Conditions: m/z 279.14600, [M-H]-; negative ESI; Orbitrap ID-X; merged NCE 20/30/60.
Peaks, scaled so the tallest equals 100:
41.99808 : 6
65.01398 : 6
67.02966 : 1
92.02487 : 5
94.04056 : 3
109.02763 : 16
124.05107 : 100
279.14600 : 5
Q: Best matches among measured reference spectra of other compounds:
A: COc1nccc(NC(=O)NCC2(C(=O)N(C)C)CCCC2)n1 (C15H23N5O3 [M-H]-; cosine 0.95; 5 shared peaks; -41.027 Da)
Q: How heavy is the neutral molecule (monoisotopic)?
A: 280.1535
Q: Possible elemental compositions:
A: C13H28O2S2 (+0.7 ppm), C13H20N4O3 (-0.9 ppm), C12H24O7 (+3.8 ppm); 5 CHNOPSFCl formulas within 5 ppm
Q: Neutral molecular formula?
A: C13H20N4O3
Q: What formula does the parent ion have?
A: C13H19N4O3-
Q: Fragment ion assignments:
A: 124.05107 C5H6N3O-; 109.02763 C4H3N3O-; 41.99808 CNO-
Q: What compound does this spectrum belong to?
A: 1-(2,2-dimethyloxan-4-yl)-3-(2-methoxypyrimidin-4-yl)urea
Q: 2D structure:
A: COc1nccc(NC(=O)NC2CCOC(C)(C)C2)n1
